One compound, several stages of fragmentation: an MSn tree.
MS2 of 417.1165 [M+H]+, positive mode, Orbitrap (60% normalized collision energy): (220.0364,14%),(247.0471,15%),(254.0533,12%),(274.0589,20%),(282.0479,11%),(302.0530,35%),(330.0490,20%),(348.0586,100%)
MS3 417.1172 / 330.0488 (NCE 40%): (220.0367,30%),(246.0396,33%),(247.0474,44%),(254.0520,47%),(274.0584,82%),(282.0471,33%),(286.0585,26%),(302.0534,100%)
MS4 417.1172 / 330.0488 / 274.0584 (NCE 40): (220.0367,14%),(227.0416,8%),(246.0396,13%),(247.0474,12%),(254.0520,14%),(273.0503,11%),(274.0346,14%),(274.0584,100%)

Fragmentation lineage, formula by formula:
C20H16F3N4O3+, minus C4H9NO gives C16H7F3N3O2+, minus C2O2 gives C14H7F3N3+
1. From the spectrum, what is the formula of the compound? C20H15F3N4O3
2. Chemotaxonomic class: Diazanaphthalenes / Naphthyridines
3. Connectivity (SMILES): NC1C2CN(c3nc4c(cc3F)c(=O)c(C(=O)O)cn4-c3ccc(F)cc3F)CC12
4. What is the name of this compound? Trovafloxacin
